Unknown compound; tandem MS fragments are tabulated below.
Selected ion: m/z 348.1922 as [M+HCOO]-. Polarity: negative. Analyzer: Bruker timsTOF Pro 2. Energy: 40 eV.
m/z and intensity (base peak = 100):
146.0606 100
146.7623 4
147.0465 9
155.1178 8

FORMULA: C17H25N3O2
SMILES: NC(=O)c1cccc(CCNC(=O)NCCC2CCCC2)c1
